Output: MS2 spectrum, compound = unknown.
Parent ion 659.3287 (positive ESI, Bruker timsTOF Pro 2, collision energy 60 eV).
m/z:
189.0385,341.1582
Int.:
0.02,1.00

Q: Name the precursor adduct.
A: [2M+Na]+
Q: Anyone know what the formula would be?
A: C16H22N4O3
Q: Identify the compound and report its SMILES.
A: CCC(CC1CCCC1)c1nc(-c2cn(C)c(=O)[nH]c2=O)no1
